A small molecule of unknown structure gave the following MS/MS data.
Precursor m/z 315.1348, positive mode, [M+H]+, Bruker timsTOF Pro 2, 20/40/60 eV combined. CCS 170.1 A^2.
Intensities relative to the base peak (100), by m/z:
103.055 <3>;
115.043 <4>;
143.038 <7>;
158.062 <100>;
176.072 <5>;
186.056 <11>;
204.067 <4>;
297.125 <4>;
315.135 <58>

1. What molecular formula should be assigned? C17H18N2O4
2. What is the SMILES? COc1ccc2nc(C(=O)N3CCCC(C(=O)O)C3)ccc2c1
